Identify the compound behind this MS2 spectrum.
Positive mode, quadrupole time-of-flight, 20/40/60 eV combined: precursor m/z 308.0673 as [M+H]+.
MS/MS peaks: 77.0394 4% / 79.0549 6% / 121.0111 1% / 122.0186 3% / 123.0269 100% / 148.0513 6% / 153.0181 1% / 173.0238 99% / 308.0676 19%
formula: C14H11F2N3OS
smiles: O=c1n(Cc2ccc(SC(F)F)cc2)nc2ccccn12
